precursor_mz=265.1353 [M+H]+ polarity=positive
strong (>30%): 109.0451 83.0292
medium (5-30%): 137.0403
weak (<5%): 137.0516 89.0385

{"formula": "C14H17FN2O2", "precursor_ion": "C14H18FN2O2+", "fragments": "137.0403 C8H6FO+, 109.0451 C7H6F+, 89.0385 C7H5+", "diagnostic_ions": "109.0451 = fluorobenzyl", "name": "(4aR,7aS)-4-(4-fluoro-3-methylbenzoyl)-octahydropyrrolo[3,4-b][1,4]oxazine", "smiles": "O1CCN(C(=O)c2ccc(F)c(C)c2)C2CNCC12", "instrument": "Bruker timsTOF Pro 2", "collision_energy": "60 eV", "ccs": "160.5"}
